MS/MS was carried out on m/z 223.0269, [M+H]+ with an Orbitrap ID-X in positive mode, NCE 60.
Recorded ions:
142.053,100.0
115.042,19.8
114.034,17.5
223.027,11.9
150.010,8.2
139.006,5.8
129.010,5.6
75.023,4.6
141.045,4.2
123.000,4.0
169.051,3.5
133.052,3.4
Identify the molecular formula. C10H7ClN2O2. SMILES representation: c1(Cl)ccccc1-n1ccc(C(=O)O)n1. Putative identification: 1-(2-chlorophenyl)-1H-pyrazole-3-carboxylic acid.
